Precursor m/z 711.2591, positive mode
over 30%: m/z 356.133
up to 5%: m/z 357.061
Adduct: [2M+H]+
Neutral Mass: 355.1254
Formula: C17H22FNO4S
Instrument: Bruker timsTOF Pro 2
Collision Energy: 20 eV
Ccs: 247.8
